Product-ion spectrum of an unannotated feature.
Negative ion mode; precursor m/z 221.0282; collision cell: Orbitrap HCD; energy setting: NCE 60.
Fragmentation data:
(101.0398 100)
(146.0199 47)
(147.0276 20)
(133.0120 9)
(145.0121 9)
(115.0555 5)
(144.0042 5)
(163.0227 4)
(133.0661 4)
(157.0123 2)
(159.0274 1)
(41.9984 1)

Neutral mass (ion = [M-H]-): 221.0282 + 1.0073 = 222.0355 Da.
Mass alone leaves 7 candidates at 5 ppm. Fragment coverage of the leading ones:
C11H10O3S +1.9 ppm, 99%
C11H8ClFN2 -2.4 ppm, 51%
C6H5F3N4O2 -4.4 ppm, 49%
Alternative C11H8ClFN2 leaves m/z 146.0199 unexplained; C11H10O3S annotates it as C9H6S-.
Note: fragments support C11H10O3S best. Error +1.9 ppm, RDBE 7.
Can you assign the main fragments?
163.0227 C9H7OS-, loss of C2H2O2
147.0276 C9H7S-, loss of C2H2O3
146.0199 C9H6S-, loss of C2H3O3
145.0121 C9H5S-, loss of C2H4O3
144.0042 C9H4S-, loss of C2H5O3
133.0120 C8H5S-, loss of C3H4O3
Parts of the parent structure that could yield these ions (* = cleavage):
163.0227 *OCc1c(*)sc2ccccc12
147.0276 *Cc1c(*)sc2ccccc12
146.0199 *Cc1c(*)sc2ccccc12
145.0121 *Cc1c(*)sc2ccccc12
The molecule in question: 3-(methoxymethyl)-1-benzothiophene-2-carboxylic acid (C11H10O3S), SMILES COCc1c(C(=O)O)sc2ccccc12.
